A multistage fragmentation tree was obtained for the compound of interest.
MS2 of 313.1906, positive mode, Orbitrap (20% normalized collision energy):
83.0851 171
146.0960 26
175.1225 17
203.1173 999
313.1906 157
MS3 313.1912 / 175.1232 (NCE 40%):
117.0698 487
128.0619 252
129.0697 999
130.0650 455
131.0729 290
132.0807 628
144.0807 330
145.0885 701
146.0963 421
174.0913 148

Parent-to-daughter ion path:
C19H25N2O2+, minus C8H10O2 gives C11H15N2+
Adduct	[M+H]+
Formula	C19H24N2O2
Class	Organoheterocyclic compounds / Tetrahydroisoquinolines
Name	Praziquantel
Smiles	O=C(C1CCCCC1)N1CC(=O)N2CCc3ccccc3C2C1
